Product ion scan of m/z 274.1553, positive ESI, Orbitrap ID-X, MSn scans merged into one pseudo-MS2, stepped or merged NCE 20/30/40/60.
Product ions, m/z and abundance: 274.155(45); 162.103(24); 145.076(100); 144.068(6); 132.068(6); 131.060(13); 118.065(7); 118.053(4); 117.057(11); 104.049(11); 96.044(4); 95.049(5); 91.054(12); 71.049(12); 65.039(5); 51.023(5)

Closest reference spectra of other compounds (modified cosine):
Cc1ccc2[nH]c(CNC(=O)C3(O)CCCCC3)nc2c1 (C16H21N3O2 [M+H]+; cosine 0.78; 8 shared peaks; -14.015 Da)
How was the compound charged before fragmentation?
[M+H]+
Which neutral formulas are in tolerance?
C7H21ClFN7O (0.0 ppm), C15H19N3O2 (+1.1 ppm), C10H22F3N3S (-2.3 ppm), C12H23ClF3N (+3.3 ppm); 8 CHNOPSFCl formulas within 5 ppm
So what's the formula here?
C15H19N3O2
What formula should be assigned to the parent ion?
C15H20N3O2+
Functional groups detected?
amide, pyridine
Inferred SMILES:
[nH]1cc(CCNC(=O)CC2CCCO2)c2cccnc12
